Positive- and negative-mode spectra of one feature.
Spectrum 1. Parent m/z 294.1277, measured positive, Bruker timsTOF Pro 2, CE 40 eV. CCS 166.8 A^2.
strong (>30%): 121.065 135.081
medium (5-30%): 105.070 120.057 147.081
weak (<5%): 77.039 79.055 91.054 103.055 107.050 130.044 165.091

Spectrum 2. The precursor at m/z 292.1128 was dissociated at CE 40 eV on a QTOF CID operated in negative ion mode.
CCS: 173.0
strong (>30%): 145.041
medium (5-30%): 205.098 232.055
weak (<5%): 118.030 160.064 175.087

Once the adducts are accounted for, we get 293.1204 from 294.1277 as [M+H]+; 293.1201 from 292.1128 as [M-H]-.
1. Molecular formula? C14H19N3O2S
2. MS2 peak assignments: from the [M+H]+ precursor, 147.081 C10H11O+; 135.081 C9H11O+; 121.065 C8H9O+; 105.070 C8H9+; 91.054 C7H7+
3. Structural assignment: CCc1nsc(NC(CCO)c2ccc(OC)cc2)n1
